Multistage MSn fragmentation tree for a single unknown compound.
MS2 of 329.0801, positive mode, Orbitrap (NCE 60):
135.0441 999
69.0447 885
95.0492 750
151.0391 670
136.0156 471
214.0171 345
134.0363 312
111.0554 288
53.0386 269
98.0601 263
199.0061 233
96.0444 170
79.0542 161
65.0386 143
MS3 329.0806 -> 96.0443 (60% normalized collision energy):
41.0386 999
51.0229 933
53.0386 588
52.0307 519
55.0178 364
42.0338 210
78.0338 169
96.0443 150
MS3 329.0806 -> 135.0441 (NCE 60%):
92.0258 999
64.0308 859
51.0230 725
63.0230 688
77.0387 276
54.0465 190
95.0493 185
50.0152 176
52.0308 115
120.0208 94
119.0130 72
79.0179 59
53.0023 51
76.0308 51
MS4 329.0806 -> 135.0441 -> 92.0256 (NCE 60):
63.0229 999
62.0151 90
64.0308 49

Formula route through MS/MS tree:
C13H17N2O6S+ -(C8H11NO5S)-> C5H6NO+
C13H17N2O6S+ -(C5H10N2O4S)-> C8H7O2+ -(C2H3O)-> C6H4O+
{"adduct": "[M+H]+", "formula": "C13H16N2O6S", "smiles": "COc1ccc(S(=O)(=O)NC2CC(=O)N(C)C2)cc1C(=O)O", "name": "2-methoxy-5-[(1-methyl-5-oxopyrrolidin-3-yl)sulfamoyl]benzoic acid"}
